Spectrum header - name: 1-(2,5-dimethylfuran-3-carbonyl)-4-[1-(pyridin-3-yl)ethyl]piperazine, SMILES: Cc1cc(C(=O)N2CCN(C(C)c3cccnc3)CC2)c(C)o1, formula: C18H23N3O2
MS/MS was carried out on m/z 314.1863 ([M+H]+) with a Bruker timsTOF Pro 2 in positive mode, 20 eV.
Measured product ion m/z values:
{106.066, 0.39} <C7H8N+>;{108.081, 0.59} <C7H10N+>;{123.045, 1.00} <C7H7O2+>;{209.129, 0.34} <C11H17N2O2+>;{314.187, 0.13} <C18H24N3O2+>
CCS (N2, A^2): 180.2
